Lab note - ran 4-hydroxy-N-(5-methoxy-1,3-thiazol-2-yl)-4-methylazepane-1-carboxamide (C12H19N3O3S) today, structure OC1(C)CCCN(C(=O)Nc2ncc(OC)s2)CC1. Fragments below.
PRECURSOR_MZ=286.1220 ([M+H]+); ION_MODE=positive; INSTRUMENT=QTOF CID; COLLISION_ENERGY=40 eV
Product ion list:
mz,intensity,formula
70.0653,80,C4H8N+
83.0857,267,C6H11+
84.0809,46,C5H10N+
88.0397,258,
89.0060,66,
95.0863,147,C7H11+
110.0970,97,C7H12N+
112.1127,742,C7H14N+
113.9888,130,C3H2N2OS+
116.0046,74,C3H4N2OS+
131.0278,130,C4H7N2OS+
138.0917,40,C8H12NO+
141.9833,369,C4H2N2O2S+
156.1027,76,C8H14NO2+
157.0070,999,C5H5N2O2S+
159.0033,42,
